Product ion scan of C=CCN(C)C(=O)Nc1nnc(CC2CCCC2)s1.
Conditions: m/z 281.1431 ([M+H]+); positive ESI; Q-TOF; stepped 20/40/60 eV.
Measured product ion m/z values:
98.061,9 <C5H8NO+>|142.008,11 <C4H4N3OS+>|210.071,100 <C9H12N3OS+>|281.144,47 <C13H21N4OS+>
